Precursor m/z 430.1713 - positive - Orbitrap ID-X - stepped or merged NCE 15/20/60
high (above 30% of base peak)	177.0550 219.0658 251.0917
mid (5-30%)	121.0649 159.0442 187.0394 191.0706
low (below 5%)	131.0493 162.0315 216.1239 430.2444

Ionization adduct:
[M+NH4]+
What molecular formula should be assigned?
C19H24O10
What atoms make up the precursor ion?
C19H28NO10+
Index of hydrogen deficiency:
8
What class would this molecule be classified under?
Carbohydrates and carbohydrate conjugates
Compound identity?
Cnidioside B methyl ester
Canonical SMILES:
O(c1c(CCC(=O)OC)cc2ccoc2c1OC)C1OC(CO)C(O)C(O)C1O
